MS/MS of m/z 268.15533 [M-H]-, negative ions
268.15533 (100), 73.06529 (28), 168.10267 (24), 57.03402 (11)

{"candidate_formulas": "C14H23NO4 (-0.4 ppm), C12H25F2NOS (+0.4 ppm), C7H23N7O2S (-2.9 ppm), C11H24FNO5 (-4.6 ppm), C15H24FNS (+4.7 ppm); 7 CHNOPSFCl formulas within 5 ppm", "formula": "C14H23NO4", "rdbe": "4", "smiles": "C=CCC1(C(=O)O)CCN(C(=O)OC(C)(C)C)CC1", "name": "1-Boc-4-allyl-4-piperidinecarboxylic Acid", "instrument": "Orbitrap ID-X, MSn scans merged into one pseudo-MS2", "collision_energy": "stepped or merged NCE 20/30/40/45/60"}
